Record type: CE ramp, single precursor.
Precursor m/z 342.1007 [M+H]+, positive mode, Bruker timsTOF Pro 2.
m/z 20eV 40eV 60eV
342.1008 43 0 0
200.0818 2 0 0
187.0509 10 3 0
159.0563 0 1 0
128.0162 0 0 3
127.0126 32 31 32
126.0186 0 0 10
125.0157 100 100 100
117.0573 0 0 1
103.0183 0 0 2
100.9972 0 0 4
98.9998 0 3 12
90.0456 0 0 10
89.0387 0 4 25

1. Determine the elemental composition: C18H16ClN3O2
2. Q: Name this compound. N-[(4-chlorophenyl)methyl]-N-methyl-4-(3-methyl-1,2,4-oxadiazol-5-yl)benzamide
3. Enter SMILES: Cc1noc(-c2ccc(C(=O)N(C)Cc3ccc(Cl)cc3)cc2)n1
